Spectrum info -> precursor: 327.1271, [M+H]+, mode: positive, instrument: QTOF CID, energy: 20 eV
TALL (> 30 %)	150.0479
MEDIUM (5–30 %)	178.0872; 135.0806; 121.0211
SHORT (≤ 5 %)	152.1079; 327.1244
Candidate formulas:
C9H19F5N4OS (-0.5 ppm), C14H16F2N4O3 (+2.4 ppm), C12H21F2N2O4P (-2.7 ppm), C11H20F2N4O3S (-8.0 ppm), C13H18N4O6 (-8.6 ppm); 52 CHNOPSFCl formulas within 10 ppm
Formula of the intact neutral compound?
C14H16F2N4O3
Major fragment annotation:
150.0479 C4H6F2N3O+; 135.0806 C9H11O+; 121.0211 C3H3F2N2O+
Enter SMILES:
COc1cccc(CCNC(=O)NCc2nc(C(F)F)no2)c1
